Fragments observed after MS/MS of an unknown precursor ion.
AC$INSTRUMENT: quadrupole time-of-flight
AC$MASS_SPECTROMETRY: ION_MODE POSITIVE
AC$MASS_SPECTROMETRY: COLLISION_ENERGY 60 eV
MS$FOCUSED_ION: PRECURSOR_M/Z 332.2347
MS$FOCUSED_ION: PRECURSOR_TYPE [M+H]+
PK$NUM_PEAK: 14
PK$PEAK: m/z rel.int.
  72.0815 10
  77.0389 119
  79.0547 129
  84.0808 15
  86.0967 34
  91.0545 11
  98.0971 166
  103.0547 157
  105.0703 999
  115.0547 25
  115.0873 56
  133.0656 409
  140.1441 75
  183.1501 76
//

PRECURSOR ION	C19H30N3O2+
FRAGMENTS	133.0656 C9H9O+, 105.0703 C8H9+, 98.0971 C6H12N+
FORMULA	C19H29N3O2
RDBE	7
SMILES	CC(CNC(=O)NC1CCOc2ccccc21)CN1CCCCC1
